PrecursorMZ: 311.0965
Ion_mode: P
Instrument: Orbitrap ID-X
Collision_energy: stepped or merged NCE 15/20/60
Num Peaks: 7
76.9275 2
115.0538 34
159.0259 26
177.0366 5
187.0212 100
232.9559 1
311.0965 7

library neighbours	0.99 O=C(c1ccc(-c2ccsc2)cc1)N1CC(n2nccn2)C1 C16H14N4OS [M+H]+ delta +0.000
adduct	[M+H]+
candidate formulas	C16H14N4OS (+1.3 ppm), C8H15F5N4OS (+1.8 ppm), C9H18ClF3N2O4 (-4.8 ppm); 29 CHNOPSFCl formulas within 5 ppm
formula	C16H14N4OS
fragments	187.0212 C11H7OS+; 159.0259 C10H7S+
smiles	O=C(c1ccc(-c2cccs2)cc1)N1CC(n2ccnn2)C1
